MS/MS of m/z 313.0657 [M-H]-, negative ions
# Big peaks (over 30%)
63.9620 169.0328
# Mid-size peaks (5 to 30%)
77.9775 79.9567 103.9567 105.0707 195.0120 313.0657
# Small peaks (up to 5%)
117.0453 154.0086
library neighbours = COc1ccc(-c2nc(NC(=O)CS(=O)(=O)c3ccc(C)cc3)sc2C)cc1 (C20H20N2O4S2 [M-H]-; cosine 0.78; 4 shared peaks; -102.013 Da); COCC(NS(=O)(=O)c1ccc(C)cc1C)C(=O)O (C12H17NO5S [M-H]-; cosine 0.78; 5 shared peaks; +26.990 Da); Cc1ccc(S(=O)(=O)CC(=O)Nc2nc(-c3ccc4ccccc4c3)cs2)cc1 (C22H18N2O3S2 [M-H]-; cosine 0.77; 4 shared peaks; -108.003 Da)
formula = C16H14N2O3S
rdbe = 11
smiles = c1ccc(CS(=O)(=O)CC(=O)Nc2ccc(C#N)cc2)cc1
instrument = Orbitrap ID-X
collision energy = merged NCE 20/30/60
